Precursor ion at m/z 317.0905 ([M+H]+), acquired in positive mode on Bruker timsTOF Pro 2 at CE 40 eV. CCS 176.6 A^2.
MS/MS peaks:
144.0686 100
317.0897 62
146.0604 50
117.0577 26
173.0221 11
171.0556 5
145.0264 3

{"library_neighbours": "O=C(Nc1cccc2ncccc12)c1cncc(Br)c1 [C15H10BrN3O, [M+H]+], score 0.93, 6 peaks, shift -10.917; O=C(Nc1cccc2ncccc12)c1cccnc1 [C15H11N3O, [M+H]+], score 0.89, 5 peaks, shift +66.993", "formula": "C17H11F3N2O", "fragments": "173.0221 C8H4F3O+; 171.0556 C10H7N2O+; 145.0264 C7H4F3+; 144.0686 C9H8N2+", "rdbe": "12", "smiles": "O=C(Nc1cccc2cnccc12)c1cccc(C(F)(F)F)c1", "name": "N-(isoquinolin-5-yl)-3-(trifluoromethyl)benzamide"}
